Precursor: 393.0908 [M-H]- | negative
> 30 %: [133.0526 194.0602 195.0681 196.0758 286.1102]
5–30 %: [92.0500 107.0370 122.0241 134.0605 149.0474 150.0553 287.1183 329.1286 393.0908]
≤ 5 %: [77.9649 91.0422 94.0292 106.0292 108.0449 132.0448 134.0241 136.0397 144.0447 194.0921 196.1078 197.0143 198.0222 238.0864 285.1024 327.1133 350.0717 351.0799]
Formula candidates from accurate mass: C11H22ClF2N4O5P (-0.9 ppm), C15H21Cl2FN4O3 (+1.5 ppm), C21H18N2O4S (-1.7 ppm), C23H19ClO4 (+2.3 ppm), C15H20ClF5O4 (+2.7 ppm); 97 CHNOPSFCl formulas within 5 ppm. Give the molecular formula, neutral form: C21H18N2O4S. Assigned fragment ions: 198.0222 C8H8NO3S-; 196.0758 C13H10NO-; 194.0602 C13H8NO-; 134.0605 C8H8NO-; 133.0526 C8H7NO-; 92.0500 C6H6N-; 77.9649 NO2S-. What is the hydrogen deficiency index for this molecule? 14. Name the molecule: N-[4-[(4-benzoylphenyl)sulfamoyl]phenyl]acetamide. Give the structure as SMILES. CC(=O)Nc1ccc(S(=O)(=O)Nc2ccc(C(=O)c3ccccc3)cc2)cc1. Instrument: Orbitrap ID-X. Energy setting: NCE 60.
